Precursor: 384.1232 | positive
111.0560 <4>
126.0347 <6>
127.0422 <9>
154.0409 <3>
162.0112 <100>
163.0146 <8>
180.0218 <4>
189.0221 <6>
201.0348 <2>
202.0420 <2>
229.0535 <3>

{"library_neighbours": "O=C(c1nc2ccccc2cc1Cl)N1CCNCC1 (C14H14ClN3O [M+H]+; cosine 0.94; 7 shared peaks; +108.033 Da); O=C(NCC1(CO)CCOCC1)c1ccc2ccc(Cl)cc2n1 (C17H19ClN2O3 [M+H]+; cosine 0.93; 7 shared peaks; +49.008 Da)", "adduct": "[M+H]+", "candidate_formulas": "C19H18ClN5O2 (+2.7 ppm), C9H24ClF2N7OS2 (+4.9 ppm), C16H18FN3O7 (+7.9 ppm); 130 CHNOPSFCl formulas within 10 ppm", "formula": "C19H18ClN5O2", "fragments": "189.0221 C10H6ClN2+; 162.0112 C9H5ClN+; 127.0422 C9H5N+; 126.0347 C9H4N+; 111.0560 C5H7N2O+", "smiles": "COc1cc(N2CCN(C(=O)c3cc(Cl)c4ccccc4n3)CC2)ncn1", "instrument": "Bruker timsTOF Pro 2", "collision_energy": "60 eV", "ccs": "195.1"}
